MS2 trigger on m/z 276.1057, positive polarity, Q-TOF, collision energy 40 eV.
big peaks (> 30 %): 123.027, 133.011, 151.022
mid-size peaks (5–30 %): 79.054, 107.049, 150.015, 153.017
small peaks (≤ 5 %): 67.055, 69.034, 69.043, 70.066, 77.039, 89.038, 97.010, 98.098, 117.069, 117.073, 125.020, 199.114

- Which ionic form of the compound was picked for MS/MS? [M+H-H2O]+
- neutral_monoisotopic_mass: 293.1086
- Precursor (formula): C15H18NO2S+
- Neutral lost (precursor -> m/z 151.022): C7H11NO
- Neutral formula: C15H19NO3S
- SMILES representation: c1(C2CC2C(=O)N(CC(C)C(=O)O)C2CC2)ccsc1
